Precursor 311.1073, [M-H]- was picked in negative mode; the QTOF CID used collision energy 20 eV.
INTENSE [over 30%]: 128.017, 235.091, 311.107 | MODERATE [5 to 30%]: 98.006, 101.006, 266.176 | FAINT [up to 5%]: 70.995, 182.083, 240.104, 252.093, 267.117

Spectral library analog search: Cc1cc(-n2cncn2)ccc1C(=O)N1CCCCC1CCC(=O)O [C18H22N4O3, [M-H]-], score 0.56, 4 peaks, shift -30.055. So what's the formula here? C14H20N2O4S. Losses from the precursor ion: CO2 (carbon dioxide) to 267.117. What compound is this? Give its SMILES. COCc1ncsc1C(=O)NC1(C(=O)O)CCCCCC1.
